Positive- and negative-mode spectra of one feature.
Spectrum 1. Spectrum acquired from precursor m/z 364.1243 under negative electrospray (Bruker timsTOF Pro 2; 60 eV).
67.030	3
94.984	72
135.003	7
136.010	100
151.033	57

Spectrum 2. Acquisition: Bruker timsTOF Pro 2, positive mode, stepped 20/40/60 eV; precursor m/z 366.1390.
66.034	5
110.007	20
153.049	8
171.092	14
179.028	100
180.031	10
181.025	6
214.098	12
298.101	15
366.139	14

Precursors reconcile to 365.1316 from 364.1243 as [M-H]-, 365.1317 from 366.1390 as [M+H]+.
Formula: C19H19N5OS
Fragments: from the [M-H]- precursor, 151.033 C7H7N2S-; 136.010 C6H4N2S-; 135.003 C6H3N2S-
Smiles: Cc1nn(C)c2sc(C(=O)NCc3ccccc3Cn3cccn3)cc12
